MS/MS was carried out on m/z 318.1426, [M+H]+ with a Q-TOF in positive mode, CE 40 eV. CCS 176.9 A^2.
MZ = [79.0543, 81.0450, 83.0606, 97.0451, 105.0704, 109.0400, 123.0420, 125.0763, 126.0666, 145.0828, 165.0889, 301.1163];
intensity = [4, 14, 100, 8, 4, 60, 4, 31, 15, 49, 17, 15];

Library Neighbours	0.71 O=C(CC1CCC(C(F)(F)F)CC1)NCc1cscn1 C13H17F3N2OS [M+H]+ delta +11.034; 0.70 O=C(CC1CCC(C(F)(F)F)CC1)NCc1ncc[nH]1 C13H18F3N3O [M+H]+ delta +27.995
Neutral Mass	317.1351
Formula	C14H18F3N3O2
Groups	amide; trifluoromethyl
Smiles	NC(=O)c1cc(NC(=O)CC2CCC(C(F)(F)F)CC2)c[nH]1
